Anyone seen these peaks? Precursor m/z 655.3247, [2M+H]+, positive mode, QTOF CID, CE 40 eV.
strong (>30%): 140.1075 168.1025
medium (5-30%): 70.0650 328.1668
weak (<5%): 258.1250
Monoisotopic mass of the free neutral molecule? 327.1583. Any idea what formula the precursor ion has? C36H43N6O6+. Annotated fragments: 328.1668 C18H22N3O3+, 168.1025 C9H14NO2+, 140.1075 C8H14NO+, 70.0650 C4H8N+. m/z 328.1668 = C18H22N3O3+. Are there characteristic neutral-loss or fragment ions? 70.0650 = pyrrolinium (proline/pyrrolidine immonium). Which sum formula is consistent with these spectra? C18H21N3O3. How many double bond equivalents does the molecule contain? 10. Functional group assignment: amide, benzene ring, pyrrolidine. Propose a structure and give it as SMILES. CC(C)C(=O)N1CCCC1C(=O)Nc1cccc(-c2ncco2)c1.
